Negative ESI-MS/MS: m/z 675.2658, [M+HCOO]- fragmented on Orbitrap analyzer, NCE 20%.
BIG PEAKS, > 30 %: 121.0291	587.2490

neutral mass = 630.2676
formula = C33H42O12
fragments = 587.2490 C31H39O11-; 121.0291 C7H5O2-
name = 9-Dihydro-13-acetylbaccatin III
smiles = CC(=O)OC1CC2(O)C(OC(=O)c3ccccc3)C3C4(OC(C)=O)COC4CC(O)C3(C)C(O)C(OC(C)=O)C(=C1C)C2(C)C
reported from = Taxus wallichiana
